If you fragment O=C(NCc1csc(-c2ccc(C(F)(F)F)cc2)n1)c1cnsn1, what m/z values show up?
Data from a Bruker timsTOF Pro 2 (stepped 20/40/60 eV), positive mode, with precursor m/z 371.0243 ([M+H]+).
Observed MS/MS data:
70.9949 232
172.0377 61
242.0251 999
244.0223 64
371.0245 476
